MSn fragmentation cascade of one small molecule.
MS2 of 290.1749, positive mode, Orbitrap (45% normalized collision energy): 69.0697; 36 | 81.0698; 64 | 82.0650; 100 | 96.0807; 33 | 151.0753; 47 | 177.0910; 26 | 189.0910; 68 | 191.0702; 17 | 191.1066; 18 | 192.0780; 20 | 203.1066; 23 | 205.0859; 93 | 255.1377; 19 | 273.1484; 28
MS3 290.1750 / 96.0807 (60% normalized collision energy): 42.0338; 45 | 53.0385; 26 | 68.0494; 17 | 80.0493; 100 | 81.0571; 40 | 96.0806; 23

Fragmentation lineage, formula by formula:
C17H24NO3+, minus C11H14O3 gives C6H10N+
adduct: [M+H]+
formula: C17H23NO3
smiles: COc1cc2c(cc1OC)C(=O)C(CC1CCNCC1)C2
